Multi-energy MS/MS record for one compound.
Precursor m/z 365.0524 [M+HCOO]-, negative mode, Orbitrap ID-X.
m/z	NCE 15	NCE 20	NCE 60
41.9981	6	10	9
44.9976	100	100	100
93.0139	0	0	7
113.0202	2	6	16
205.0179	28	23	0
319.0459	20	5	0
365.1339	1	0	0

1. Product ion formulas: 319.0459 C14H9F2N4OS-, 113.0202 C6H3F2-, 41.9981 CNO-
2. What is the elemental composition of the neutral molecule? C14H10F2N4OS
3. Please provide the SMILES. O=C(NCc1cn(-c2ccsc2)nn1)c1c(F)cccc1F
